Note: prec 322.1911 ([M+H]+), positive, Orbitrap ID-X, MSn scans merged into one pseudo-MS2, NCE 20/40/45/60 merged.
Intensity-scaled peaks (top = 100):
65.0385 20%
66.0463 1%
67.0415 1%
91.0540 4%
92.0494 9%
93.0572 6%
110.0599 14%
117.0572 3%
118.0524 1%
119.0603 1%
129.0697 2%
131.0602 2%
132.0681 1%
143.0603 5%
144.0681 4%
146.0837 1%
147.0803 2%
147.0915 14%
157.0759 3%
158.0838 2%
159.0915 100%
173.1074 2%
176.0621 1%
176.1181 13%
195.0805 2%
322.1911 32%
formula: C20H23N3O
smiles: Cc1cccn2cc(CCNC(=O)CCCc3ccccc3)nc12
